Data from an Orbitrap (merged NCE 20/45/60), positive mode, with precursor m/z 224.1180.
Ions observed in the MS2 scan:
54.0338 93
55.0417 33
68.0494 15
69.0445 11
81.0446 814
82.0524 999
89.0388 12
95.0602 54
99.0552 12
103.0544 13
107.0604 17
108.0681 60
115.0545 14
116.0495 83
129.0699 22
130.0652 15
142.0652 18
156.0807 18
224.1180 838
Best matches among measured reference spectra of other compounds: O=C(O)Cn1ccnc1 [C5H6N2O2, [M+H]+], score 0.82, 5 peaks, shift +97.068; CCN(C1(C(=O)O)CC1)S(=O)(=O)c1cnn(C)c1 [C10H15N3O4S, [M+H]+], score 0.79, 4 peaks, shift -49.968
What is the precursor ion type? [M+H]+
Enter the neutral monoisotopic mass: 223.1109
What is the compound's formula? C14H13N3
Main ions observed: 116.0495 C8H6N+, 82.0524 C4H6N2+, 81.0446 C4H5N2+
Common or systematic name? Fadrozole
In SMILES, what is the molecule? N#Cc1ccc(C2CCCc3cncn32)cc1
